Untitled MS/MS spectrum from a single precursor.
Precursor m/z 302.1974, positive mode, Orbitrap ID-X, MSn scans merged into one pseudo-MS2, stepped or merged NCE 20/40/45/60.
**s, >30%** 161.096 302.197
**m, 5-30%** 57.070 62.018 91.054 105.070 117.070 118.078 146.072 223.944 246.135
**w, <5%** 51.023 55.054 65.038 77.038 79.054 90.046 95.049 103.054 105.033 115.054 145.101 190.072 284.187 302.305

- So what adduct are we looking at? [M+H]+
- Calc. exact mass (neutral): 301.1903
- Which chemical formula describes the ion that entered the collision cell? C16H24N5O+
- Can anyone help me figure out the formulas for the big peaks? 284.187 C16H22N5+, 246.135 C12H16N5O+, 161.096 C11H13O+, 146.072 C10H10O+, 118.078 C9H10+, 117.070 C9H9+, 79.054 C6H7+, 57.070 C4H9+
- Assignment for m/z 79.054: C6H7+
- Losses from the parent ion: H2O (water) to 284.187; C4H8 (butene) to 246.135
- Are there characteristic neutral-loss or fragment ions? 105.033 = benzoyl, 57.070 = butyl cation
- Elemental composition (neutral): C16H23N5O
- Compute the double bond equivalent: 8
- Which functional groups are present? amide; benzene ring
- Compound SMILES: CCCCn1nnc(NC(=O)c2ccc(C(C)(C)C)cc2)n1
- Title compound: 4-tert-butyl-N-(2-butyl-2H-tetrazol-5-yl)benzamide
